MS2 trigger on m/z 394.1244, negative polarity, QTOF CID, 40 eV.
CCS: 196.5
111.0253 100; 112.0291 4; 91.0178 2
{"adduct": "[M+HCOO]-", "formula": "C17H20FN3O2S", "groups": "urea; benzene ring; thiazole; aryl fluoride", "smiles": "c1(C(NC(=O)NC(C)COc2cccc(F)c2)C2CC2)nccs1", "name": "3-[cyclopropyl(1,3-thiazol-2-yl)methyl]-1-[1-(3-fluorophenoxy)propan-2-yl]urea"}
